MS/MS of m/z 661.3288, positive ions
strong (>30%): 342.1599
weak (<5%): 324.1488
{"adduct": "[2M+Na]+", "formula": "C17H22FN3O2", "instrument": "Bruker timsTOF Pro 2", "collision_energy": "60 eV", "ccs": "255.3"}
